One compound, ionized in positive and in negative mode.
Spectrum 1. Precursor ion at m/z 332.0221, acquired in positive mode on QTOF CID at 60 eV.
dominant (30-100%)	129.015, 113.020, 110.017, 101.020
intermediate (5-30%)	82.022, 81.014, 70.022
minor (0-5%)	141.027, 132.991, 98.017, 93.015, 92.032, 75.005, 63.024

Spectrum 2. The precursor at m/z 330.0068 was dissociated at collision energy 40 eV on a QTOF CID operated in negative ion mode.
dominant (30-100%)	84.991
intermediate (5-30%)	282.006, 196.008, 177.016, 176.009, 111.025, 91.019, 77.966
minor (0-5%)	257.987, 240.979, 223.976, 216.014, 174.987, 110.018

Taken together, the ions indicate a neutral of 331.0148 from 332.0221 as [M+H]+; 331.0141 from 330.0068 as [M-H]-.
Formula: C10H9F4NO5S
Fragments: from the [M-H]- precursor, 111.025 C6H4FO-; 110.018 C6H3FO-; 91.019 C6H3O-; 84.991 CF3O-; 77.966 NO2S-
Name: 2-[2-fluoro-6-(trifluoromethoxy)benzenesulfonamido]propanoic acid
Smiles: c1ccc(F)c(S(=O)(=O)NC(C)C(=O)O)c1OC(F)(F)F
